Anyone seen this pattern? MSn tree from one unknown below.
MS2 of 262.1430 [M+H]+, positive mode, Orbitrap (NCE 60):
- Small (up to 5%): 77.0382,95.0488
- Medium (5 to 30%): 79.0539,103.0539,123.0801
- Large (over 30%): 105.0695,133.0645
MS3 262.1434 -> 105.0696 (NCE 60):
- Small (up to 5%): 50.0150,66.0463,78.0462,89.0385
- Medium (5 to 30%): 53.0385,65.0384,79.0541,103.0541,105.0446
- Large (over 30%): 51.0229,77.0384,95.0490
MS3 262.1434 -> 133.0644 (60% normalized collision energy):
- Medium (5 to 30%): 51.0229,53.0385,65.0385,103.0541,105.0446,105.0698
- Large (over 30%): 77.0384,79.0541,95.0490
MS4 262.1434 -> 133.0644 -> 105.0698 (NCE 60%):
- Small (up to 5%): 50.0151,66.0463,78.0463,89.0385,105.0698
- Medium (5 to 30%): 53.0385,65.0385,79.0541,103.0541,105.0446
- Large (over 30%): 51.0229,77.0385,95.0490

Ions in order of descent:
C15H20NO3+ -(C7H11NO3)-> C8H9+
C15H20NO3+ -(C6H11NO2)-> C9H9O+ -(CO)-> C8H9+
What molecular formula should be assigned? C15H19NO3. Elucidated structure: Cc1c(C)cccc1C(=O)N1CCCCC1C(=O)O. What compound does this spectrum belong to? 1-(2,3-DIMETHYLBENZOYL)PIPERIDINE-2-CARBOXYLIC ACID.
